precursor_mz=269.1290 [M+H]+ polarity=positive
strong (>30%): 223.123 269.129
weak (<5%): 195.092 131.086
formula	C16H16N2O2
groups	carboxylic acid, benzene ring, pyridine, pyrrolidine
smiles	O=C(O)c1cccc(N2CCC(c3ccccc3)C2)n1
instrument	Orbitrap ID-X
collision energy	NCE 20%
